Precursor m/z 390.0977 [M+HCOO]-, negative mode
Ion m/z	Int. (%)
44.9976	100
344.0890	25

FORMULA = C16H16ClN5O2
SMILES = CCn1cc(-c2noc(CNC(=O)Cc3ccccc3Cl)n2)cn1
INSTRUMENT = Orbitrap ID-X
COLLISION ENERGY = 20% (normalized)
